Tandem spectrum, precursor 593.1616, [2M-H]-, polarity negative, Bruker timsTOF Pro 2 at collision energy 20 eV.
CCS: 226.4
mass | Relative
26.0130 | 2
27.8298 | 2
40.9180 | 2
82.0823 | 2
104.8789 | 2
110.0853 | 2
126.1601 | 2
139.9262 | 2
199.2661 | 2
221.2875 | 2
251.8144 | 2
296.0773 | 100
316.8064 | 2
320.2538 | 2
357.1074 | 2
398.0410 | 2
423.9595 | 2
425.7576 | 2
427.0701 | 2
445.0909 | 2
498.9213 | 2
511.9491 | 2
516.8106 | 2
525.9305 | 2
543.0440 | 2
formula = C14H16FNO3S
